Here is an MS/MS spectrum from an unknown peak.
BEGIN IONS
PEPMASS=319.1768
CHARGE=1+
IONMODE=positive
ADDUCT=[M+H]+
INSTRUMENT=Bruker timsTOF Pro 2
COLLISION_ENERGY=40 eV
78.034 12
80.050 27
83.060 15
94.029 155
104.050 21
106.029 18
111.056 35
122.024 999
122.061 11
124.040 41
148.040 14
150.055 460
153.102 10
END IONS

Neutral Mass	318.1692
Formula	C16H22N4O3
Smiles	CCOc1ncccc1C(=O)NCCCc1nc(C(C)C)no1
